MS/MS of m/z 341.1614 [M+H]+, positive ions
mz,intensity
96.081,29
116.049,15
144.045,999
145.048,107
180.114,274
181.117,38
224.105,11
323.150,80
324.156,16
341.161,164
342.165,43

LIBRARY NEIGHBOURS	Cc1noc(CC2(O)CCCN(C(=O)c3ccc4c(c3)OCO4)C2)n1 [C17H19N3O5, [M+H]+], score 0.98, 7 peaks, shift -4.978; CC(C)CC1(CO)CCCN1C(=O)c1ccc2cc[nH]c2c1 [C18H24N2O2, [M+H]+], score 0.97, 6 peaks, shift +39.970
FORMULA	C18H20N4O3
FRAGMENTS	323.150 C18H19N4O2+, 180.114 C9H14N3O+, 144.045 C9H6NO+
GROUPS	amide; alcohol; benzene ring; indole; piperidine
SMILES	C1N(C(=O)c2cccc3cc[nH]c23)CCCC1(O)Cc1nc(C)no1
INSTRUMENT	Bruker timsTOF Pro 2
COLLISION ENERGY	20 eV
CCS	178.8
